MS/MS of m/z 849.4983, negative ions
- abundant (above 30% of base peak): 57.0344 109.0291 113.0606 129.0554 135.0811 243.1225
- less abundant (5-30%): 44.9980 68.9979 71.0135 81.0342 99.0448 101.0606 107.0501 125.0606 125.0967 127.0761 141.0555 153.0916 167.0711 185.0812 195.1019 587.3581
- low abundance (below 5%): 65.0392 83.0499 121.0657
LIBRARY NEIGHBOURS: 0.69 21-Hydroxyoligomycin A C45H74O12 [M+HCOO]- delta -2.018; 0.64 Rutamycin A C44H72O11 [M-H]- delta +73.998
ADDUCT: [M+HCOO]-
FORMULA: C45H72O12
NP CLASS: Polyketides; Macrolides; Oligomycins
SMILES: CCC1C=CC=CCC(C)C(O)C(C)(O)C(=O)C(C)C(O)C(C)C(=O)C(C)C(O)C(C)C=CC(=O)OC2C(C)C(CC1)OC1(OC(CC(C)O)C(C)CC1=O)C2C
NAME: Oligomycin B
REPORTED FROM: Streptomyces diastatochromogenes
INSTRUMENT: Orbitrap ID-X, MSn scans merged into one pseudo-MS2
COLLISION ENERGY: stepped or merged NCE 15/20/40/60
